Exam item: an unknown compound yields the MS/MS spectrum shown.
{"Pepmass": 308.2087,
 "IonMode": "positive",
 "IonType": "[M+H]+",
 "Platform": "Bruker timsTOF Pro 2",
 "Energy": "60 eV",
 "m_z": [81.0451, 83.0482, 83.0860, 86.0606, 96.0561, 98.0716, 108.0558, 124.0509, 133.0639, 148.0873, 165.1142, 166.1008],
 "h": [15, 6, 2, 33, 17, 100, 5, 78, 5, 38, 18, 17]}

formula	C15H25N5O2
smiles	Cn1ccc(NC(=O)CCCNC(=O)NC2CCCCC2)n1
